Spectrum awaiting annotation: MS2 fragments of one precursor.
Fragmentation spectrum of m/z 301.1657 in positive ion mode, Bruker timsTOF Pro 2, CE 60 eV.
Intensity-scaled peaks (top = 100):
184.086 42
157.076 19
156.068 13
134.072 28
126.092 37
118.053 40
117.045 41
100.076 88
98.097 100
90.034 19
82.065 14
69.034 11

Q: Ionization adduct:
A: [M+H]+
Q: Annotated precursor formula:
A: C16H21N4O2+
Q: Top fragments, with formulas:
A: 184.086 C11H10N3+; 134.072 C7H8N3+; 126.092 C7H12NO+; 118.053 C7H6N2+; 117.045 C7H5N2+; 100.076 C5H10NO+; 98.097 C6H12N+; 90.034 C6H4N+
Q: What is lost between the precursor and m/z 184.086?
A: C5H11NO2
Q: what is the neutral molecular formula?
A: C16H20N4O2
Q: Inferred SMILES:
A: CC(CC(=O)Nc1cccc2[nH]cnc12)N1CCCCC1=O
